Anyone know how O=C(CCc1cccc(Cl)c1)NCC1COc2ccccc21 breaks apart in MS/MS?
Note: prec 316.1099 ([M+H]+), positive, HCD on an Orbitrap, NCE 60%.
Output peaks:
Big peaks (>30%): m/z 103.0538 [C8H7+] / 105.0695 [C8H9+] / 107.0487 [C7H7O+] / 133.0643 [C9H9O+] / 139.0305 [C8H8Cl+]
Mid-size peaks (5-30%): m/z 44.0493 [C2H6N+] / 56.0492 [C3H6N+] / 79.0538 [C6H7+] / 125.0148 [C7H6Cl+]
Small peaks (<5%): m/z 55.0175 [C3H3O+] / 91.0538 [C7H7+] / 95.0487 [C6H7O+] / 115.0537 [C9H7+]
